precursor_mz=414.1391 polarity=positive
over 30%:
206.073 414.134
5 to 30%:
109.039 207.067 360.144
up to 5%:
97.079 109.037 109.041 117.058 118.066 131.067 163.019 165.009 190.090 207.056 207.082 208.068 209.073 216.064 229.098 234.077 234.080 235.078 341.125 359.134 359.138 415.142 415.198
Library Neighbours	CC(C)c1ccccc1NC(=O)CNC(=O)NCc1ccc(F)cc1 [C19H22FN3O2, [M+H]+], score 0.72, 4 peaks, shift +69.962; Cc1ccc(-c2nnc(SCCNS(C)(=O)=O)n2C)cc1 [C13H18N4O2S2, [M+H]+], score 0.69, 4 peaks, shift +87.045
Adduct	[M+Na]+
Neutral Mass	391.1501
Candidate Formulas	C15H21ClF3N7 (-0.1 ppm), C18H25N5OS2 (-0.4 ppm), C16H26ClN3O6 (-2.9 ppm), C15H26ClF4N3S (+6.8 ppm); 110 CHNOPSFCl formulas within 10 ppm
Formula	C18H25N5OS2
Groups	urea; thiazole
Smiles	CCC1CCc2nc(NC(=O)N3CCCN(c4nccs4)CC3)sc2C1
Instrument	Bruker timsTOF Pro 2
Collision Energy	20/40/60 eV combined
Ccs	195.5
